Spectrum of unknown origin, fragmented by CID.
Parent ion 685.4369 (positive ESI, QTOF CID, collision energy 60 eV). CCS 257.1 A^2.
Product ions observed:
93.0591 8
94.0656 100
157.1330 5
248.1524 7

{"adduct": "[2M+H]+", "formula": "C18H26N6O", "groups": "amide, secondary amine, aniline nitrogen, pyrrolidine, pyrimidine", "smiles": "CNC(=O)c1nc(C)c(C)c(N2CCC(NCc3ccn(C)c3)C2)n1"}
